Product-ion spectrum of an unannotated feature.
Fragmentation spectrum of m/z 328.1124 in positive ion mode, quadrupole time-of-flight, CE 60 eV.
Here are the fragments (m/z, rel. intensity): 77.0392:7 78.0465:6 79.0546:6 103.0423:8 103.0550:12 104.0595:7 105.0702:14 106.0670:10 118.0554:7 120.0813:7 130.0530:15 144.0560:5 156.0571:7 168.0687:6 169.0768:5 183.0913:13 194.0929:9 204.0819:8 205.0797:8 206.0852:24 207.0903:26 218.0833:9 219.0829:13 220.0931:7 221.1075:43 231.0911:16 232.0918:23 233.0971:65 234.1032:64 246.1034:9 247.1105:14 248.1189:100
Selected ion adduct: [M+H]+
What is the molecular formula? C17H17N3O2S
What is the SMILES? Cc1cc(C)cc(Nc2ncnc3ccc(S(C)(=O)=O)cc23)c1
